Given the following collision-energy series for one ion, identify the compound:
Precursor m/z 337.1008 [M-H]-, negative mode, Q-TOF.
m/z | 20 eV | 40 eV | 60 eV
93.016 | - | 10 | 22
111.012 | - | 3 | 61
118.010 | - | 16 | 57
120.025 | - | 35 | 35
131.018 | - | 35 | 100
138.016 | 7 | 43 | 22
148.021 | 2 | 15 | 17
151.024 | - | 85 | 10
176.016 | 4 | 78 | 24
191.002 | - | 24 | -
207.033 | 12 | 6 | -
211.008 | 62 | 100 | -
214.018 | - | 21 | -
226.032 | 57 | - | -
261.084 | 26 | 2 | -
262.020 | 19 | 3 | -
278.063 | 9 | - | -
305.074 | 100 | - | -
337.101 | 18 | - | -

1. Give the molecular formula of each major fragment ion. 305.074 C15H11F2N2O3-; 262.020 C12H4F2N2O3-; 261.084 C14H11F2N2O-; 226.032 C10H6F2NO3-; 214.018 C11H3FN2O2-; 207.033 C10H6FNO3-; 191.002 C9H2FNO3-; 176.016 C9H3FNO2-
2. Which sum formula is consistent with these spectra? C16H16F2N2O4
3. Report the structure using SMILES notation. COC(=O)C(NC(=O)c1cc(C(C)C)no1)c1ccc(F)cc1F
4. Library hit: methyl 2-(2,4-difluorophenyl)-2-{[3-(propan-2-yl)-1,2-oxazol-5-yl]formamido}acetate
